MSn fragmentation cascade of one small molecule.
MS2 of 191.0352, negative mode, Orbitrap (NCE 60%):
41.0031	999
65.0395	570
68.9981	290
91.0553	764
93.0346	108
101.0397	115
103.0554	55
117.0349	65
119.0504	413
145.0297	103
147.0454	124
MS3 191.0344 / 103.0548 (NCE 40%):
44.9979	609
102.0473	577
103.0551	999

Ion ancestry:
C10H7O4-, minus C2O4 gives C8H7-
Which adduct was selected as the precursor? [M-H]-
Suggest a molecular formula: C10H8O4
Can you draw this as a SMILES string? c1ccc(O)c2c1C=C(C(=O)O)CO2
